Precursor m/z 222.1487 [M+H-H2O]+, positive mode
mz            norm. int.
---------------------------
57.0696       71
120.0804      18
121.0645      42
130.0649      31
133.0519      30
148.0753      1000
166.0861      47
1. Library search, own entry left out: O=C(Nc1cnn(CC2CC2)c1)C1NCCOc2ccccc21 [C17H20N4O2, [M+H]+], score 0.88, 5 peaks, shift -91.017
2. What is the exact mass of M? 239.1521
3. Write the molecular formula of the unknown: C13H21NO3
4. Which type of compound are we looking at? Benzene and substituted derivatives / Benzyl alcohols
5. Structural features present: phenol; alcohol; secondary amine; benzene ring
6. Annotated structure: CC(C)(C)NCC(O)c1ccc(O)c(CO)c1
7. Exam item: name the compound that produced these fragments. Salbutamol
8. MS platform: Orbitrap ID-X
9. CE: NCE 30%
